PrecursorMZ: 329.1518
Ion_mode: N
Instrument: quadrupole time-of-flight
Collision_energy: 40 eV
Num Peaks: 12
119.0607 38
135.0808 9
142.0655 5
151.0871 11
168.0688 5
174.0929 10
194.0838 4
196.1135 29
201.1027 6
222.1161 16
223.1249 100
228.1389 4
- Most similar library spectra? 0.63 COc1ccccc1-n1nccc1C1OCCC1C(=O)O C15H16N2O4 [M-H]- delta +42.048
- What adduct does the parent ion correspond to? [M-H]-
- Determine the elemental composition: C18H22N2O4
- Precursor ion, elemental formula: C18H21N2O4-
- Canonical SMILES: COCc1cccc(Cn2cc(C3OCCCC3C(=O)O)cn2)c1
